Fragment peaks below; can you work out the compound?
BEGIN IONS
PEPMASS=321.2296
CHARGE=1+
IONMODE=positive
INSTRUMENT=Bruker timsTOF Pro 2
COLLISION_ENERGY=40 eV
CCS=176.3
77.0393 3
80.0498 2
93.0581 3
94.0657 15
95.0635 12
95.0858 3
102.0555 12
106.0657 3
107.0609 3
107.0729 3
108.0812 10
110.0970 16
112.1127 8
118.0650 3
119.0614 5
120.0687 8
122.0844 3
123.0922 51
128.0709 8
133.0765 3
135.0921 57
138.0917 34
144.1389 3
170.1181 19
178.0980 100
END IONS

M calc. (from [M+H]+): 321.2296 - 1.0073 = 320.2223 Da
Candidates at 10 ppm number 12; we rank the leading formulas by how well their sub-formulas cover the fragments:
C17H28N4O2 +3.4 ppm, 95%
C22H28N2 -9.1 ppm, 49%
C10H25FN10O +8.2 ppm, 42%
C12H29ClN8 +6.1 ppm, 33%
C12H26F2N8 -7.9 ppm, 32%
Evidence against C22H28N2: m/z 178.0980 is matched only by C9H12N3O+ from C17H28N4O2.
Fragment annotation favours C17H28N4O2, with a +3.4 ppm error and RDBE of 6.
Fragment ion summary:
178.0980 C9H12N3O+, loss of C8H17NO
170.1181 C9H16NO2+, loss of C8H13N3
138.0917 C8H12NO+, loss of C9H17N3O
135.0921 C8H11N2+, loss of C9H18N2O2
123.0922 C7H11N2+, loss of C10H18N2O2
110.0970 C7H12N+, loss of C10H17N3O2
94.0657 C6H8N+, loss of C11H21N3O2
Substructures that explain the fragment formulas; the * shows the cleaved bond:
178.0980 *C(=O)NCc1c(C2CC2)cnn1C
170.1181 *C(=O)N1CCCCC(COC)C1
138.0917 *CC1CCCCN(C(*)=O)C1
135.0921 *Cc1c(C2CC2)cnn1C
The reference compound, COCC1CCCCN(C(=O)NCc2c(C3CC3)cnn2C)C1, has the formula C17H28N4O2.
